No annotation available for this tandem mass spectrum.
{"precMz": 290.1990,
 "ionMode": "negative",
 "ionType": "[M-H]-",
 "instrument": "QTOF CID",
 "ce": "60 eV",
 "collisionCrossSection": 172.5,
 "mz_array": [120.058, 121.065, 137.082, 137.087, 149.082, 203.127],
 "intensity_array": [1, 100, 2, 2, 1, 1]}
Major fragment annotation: 121.065 C8H9O-
Fragment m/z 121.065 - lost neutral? C7H15N5
Assigned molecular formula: C15H25N5O
Translate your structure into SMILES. CCNC(=O)CC1CCCCN1Cc1nc(C2CC2)n[nH]1
